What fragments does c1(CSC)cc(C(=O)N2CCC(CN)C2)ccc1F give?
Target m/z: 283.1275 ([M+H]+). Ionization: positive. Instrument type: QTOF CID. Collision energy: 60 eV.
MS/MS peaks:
Ion m/z:
108.037,107.029,136.032,140.009,83.029,81.014,91.054,139.001
height:
100,42,22,4,3,3,2,2
Ion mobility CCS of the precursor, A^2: 170.8
